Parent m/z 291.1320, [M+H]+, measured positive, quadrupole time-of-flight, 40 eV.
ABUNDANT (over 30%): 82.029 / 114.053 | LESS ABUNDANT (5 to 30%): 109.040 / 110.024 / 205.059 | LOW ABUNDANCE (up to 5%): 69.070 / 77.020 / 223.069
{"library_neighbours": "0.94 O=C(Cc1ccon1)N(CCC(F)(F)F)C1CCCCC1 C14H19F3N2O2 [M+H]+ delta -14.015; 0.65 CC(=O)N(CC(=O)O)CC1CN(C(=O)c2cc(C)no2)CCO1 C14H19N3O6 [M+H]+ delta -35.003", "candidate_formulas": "C6H17F3N8S (-0.6 ppm), C13H17F3N2O2 (+1.8 ppm), C10H19ClN6O2 (-3.7 ppm); 27 CHNOPSFCl formulas within 10 ppm", "formula": "C13H17F3N2O2", "fragments": "114.053 C3H7F3N+; 109.040 C5H5N2O+; 82.029 C4H4NO+", "smiles": "O=C(Cc1ccon1)N(CCC(F)(F)F)C1CCCC1", "name": "N-cyclopentyl-2-(1,2-oxazol-3-yl)-N-(3,3,3-trifluoropropyl)acetamide"}
